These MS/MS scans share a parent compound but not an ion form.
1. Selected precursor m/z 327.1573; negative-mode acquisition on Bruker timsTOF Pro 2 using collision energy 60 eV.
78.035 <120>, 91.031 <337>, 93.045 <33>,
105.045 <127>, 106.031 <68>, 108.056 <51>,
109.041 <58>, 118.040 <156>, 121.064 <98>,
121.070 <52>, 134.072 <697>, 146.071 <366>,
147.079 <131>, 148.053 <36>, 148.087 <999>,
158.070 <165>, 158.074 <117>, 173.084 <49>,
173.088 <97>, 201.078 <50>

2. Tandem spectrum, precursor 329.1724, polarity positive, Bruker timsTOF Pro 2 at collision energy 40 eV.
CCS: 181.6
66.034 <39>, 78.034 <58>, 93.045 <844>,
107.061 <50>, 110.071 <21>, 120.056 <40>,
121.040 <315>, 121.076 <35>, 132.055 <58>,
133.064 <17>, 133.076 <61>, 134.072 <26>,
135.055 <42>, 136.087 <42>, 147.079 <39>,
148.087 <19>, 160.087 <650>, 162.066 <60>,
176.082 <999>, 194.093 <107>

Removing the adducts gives 328.1646 from 327.1573 as [M-H]-; 328.1651 from 329.1724 as [M+H]+.
FORMULA: C16H20N6O2
FRAGMENTS: from the [M-H]- precursor, 148.087 C8H10N3-, 146.071 C8H8N3-, 134.072 C7H8N3-, 118.040 C6H4N3-, 91.031 C5H3N2-
SMILES: COC1CC(c2nc(C3CC3)n[nH]2)N(C(=O)c2cnc(C)cn2)C1
